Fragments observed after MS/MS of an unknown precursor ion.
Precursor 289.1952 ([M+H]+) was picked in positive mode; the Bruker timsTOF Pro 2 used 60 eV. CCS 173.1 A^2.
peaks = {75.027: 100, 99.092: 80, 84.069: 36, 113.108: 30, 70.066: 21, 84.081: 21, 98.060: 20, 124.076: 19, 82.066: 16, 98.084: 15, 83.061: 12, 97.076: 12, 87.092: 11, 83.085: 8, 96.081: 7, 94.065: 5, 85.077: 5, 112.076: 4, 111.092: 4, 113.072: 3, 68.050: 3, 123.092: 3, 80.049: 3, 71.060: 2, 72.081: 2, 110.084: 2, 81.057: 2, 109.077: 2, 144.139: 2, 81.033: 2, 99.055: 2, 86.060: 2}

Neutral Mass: 288.1871
Precursor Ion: C14H29N2O2S+
Fragments: 124.076 C7H10NO+; 113.108 C6H13N2+; 99.092 C5H11N2+; 98.060 C5H8NO+; 84.081 C5H10N+; 84.069 C4H8N2+; 75.027 C3H7S+; 70.066 C4H8N+
Formula: C14H28N2O2S
Rdbe: 2
Groups: amide, alcohol, tertiary amine, thioether, piperazine
Smiles: OC(CN1CCN(C(=O)CCSC)CC1)C(C)(C)C
Name: 1-[4-(2-hydroxy-3,3-dimethylbutyl)piperazin-1-yl]-3-(methylsulfanyl)propan-1-one
